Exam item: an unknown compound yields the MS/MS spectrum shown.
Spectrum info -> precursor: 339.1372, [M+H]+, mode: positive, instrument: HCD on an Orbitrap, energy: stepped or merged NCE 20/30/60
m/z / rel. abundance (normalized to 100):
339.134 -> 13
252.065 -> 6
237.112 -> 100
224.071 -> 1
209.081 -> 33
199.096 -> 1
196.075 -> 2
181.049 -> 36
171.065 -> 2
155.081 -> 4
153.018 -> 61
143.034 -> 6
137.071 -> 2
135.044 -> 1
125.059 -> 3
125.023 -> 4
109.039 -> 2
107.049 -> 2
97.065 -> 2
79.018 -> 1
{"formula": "C16H22N2O4S", "rdbe": "7", "smiles": "CCOc1cc(C(=O)NC2=NCCS2)cc(OCC)c1OCC"}
